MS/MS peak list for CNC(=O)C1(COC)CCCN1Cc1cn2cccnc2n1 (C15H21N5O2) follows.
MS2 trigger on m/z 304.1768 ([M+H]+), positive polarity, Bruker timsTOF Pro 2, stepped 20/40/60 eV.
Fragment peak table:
{245.1410, 100};{132.0567, 76};{304.1774, 28};{106.0407, 21};{213.1145, 19};{272.1513, 11};{98.0607, 7};{114.0921, 5};{113.0842, 4};{79.0300, 3};{241.1094, 3};{172.0877, 3};{215.1296, 2};{134.0727, 2}
